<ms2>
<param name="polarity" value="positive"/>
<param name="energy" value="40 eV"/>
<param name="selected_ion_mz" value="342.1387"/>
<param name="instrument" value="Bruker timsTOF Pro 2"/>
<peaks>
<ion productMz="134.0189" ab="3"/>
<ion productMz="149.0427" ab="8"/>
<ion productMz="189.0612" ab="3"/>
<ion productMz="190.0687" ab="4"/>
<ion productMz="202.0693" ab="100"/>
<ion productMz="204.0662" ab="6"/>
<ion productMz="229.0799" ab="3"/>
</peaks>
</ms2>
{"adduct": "[M+H]+", "neutral_mass": "341.1310", "candidate_formulas": "C18H25Cl2NO (+0.3 ppm), C17H19N5OS (+1.1 ppm), C14H20FN5O2S (-2.2 ppm); 54 CHNOPSFCl formulas within 10 ppm", "formula": "C17H19N5OS", "smiles": "c1ncn(C(C)C(=O)NCCc2nc(-c3ccccc3)c(C)s2)n1"}
